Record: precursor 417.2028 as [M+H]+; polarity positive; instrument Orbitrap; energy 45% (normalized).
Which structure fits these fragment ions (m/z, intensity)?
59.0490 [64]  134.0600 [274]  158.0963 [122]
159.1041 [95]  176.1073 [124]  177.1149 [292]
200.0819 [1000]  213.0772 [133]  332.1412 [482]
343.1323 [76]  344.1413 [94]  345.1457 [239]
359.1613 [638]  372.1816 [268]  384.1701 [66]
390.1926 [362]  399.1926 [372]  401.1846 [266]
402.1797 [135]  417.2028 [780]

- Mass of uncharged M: 416.1961
- Formula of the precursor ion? C23H25N6O2+
- Annotate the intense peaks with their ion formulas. 401.1846 C23H23N5O2+, 399.1926 C23H23N6O+, 390.1926 C22H24N5O2+, 372.1816 C22H22N5O+, 359.1613 C20H19N6O+, 345.1457 C19H17N6O+, 177.1149 C11H15NO+, 134.0600 C8H8NO+
- The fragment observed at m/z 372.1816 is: C22H22N5O+
- What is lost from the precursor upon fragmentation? H2O (water) to 399.1926; CHN (hydrogen cyanide) to 390.1926; CH3NO (formamide (or NH3 + CO)) to 372.1816
- What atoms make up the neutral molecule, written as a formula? C23H24N6O2
- What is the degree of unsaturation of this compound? 15
- Chemotaxonomic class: Organoheterocyclic compounds > Piperidines > Phenylpiperidines
- Structural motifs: lactam; alcohol; aniline nitrogen; benzene ring; piperidine; pyrimidine
- Which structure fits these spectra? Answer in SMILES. c1cccc2c1N(C)c1nc(Nc3ccc(N4CCC(O)CC4)cc3)ncc1NC2=O
- Compound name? XMD16-5
